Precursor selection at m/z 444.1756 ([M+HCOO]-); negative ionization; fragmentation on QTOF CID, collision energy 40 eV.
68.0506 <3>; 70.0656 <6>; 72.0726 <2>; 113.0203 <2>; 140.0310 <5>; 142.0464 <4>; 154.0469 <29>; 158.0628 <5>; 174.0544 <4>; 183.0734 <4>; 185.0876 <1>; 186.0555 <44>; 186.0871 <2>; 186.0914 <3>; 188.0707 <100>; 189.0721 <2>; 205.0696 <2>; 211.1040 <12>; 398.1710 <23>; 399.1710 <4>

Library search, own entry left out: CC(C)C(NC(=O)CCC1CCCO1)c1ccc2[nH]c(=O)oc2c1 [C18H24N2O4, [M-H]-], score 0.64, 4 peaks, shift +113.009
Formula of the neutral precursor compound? C22H23F2N3O2
What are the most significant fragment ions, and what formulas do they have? 398.1710 C22H22F2N3O2-, 211.1040 C11H13F2N2-, 188.0707 C11H10NO2-, 186.0555 C11H8NO2-, 154.0469 C8H6F2N-
Rings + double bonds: 12
Structure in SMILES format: CN1CC(C(=O)N2CCCN(c3ccc(F)c(F)c3)CC2)c2ccccc2C1=O
